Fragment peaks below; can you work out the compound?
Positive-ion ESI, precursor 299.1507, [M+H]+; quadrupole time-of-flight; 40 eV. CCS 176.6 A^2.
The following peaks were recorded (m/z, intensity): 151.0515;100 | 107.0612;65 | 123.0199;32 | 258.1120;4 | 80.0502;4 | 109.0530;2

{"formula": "C16H18N4O2", "smiles": "C=CCC(NC(=O)c1cnn2c1OCCC2)c1ccncc1", "name": "N-[1-(pyridin-4-yl)but-3-en-1-yl]-5H,6H,7H-pyrazolo[3,2-b][1,3]oxazine-3-carboxamide"}
